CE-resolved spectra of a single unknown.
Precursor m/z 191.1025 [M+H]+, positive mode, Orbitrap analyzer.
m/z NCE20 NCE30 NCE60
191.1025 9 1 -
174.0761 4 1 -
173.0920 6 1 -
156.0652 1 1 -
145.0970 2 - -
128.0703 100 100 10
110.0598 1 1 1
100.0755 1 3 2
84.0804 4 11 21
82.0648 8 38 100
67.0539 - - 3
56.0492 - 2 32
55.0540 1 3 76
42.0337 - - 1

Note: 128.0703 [C6H10NO2+] is the top peak at low CE, replaced by 82.0648 [C5H8N+] once the energy is high.
Annotate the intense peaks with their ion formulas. 128.0703 C6H10NO2+, 84.0804 C5H10N+, 82.0648 C5H8N+, 56.0492 C3H6N+, 55.0540 C4H7+. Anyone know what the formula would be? C7H14N2O4. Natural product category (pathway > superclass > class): Amino acids and Peptides > Small peptides > Aminoacids. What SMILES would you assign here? NC(CCCC(N)C(=O)O)C(=O)O. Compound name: 2,6-Diaminopimelic acid. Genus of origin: Streptomyces.
